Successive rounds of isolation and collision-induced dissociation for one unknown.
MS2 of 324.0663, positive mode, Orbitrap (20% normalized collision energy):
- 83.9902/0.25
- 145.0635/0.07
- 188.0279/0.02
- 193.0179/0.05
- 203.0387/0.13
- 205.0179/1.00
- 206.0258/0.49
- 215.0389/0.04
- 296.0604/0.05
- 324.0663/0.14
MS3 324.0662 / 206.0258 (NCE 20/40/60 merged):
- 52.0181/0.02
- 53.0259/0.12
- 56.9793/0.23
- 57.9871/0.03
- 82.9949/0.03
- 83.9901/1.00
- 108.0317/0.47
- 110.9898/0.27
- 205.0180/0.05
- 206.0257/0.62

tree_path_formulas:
C14H10N7OS+, minus C6H4N3 gives C8H6N4OS+
1. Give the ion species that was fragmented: [M+H]+
2. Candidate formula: C14H9N7OS
3. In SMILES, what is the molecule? c1(-c2ccco2)nn2c(Cn3nnc4ccccc43)nnc2s1
